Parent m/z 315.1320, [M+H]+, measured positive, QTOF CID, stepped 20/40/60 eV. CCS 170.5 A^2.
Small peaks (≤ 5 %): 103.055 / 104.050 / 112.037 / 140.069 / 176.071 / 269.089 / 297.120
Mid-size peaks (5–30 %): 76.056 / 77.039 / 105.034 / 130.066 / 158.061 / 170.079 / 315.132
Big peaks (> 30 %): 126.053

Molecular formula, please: C15H17F3N2O2. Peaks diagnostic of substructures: 77.039 = phenyl. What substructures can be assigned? alcohol; tertiary amine; benzene ring; trifluoromethyl. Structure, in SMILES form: OCCCN(Cc1cc(-c2ccccc2)no1)CC(F)(F)F.
